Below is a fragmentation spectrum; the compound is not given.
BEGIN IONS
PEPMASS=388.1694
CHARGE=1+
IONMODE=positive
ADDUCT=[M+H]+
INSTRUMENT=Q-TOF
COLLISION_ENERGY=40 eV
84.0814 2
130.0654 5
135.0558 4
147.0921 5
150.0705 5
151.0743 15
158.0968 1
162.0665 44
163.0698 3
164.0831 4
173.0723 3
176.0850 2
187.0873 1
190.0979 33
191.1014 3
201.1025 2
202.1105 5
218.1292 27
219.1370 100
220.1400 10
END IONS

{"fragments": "218.1292 C12H16N3O+; 202.1105 C12H14N2O+; 190.0979 C10H12N3O+; 162.0665 C8H8N3O+; 147.0921 C9H11N2+", "formula": "C20H25N3O3S", "groups": "amide, aniline nitrogen, sulfonamide, benzene ring, piperidine", "smiles": "CCc1cccc(S(=O)(=O)Nc2cc(C(N)=O)ccc2N2CCCCC2)c1"}
